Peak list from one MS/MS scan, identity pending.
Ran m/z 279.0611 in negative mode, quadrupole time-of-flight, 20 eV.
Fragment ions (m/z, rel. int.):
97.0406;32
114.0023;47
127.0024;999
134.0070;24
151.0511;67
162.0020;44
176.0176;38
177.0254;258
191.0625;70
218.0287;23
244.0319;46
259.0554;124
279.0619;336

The [M-H]- assignment implies a neutral mass of 279.0611 + 1.0073 = 280.0684 Da.
A 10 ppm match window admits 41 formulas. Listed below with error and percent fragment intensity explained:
C5H15ClF2N6OS -0.3 ppm, 72%
C13H13FN2O2S +0.7 ppm, 92%
C10H14F2N2O3S -3.4 ppm, 81%
C8H14ClFN6S +3.8 ppm, 74%
C8H16N4O3S2 +7.1 ppm, 67%
Most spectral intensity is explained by C13H13FN2O2S; it sits at +0.7 ppm with RDBE 8.
Interpretation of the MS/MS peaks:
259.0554 C13H11N2O2S-, loss of hydrogen fluoride (FH)
244.0319 C12H8N2O2S-, loss of CH4F
177.0254 C9H7NOS-, loss of C4H5FNO
151.0511 C7H7N2O2-, loss of C6H5FS
127.0024 C6H4FS-, loss of C7H8N2O2
Pretty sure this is Cc1cc(NC(=O)C(C)Sc2ccccc2F)on1 - formula checks out as C13H13FN2O2S.
Stereochemistry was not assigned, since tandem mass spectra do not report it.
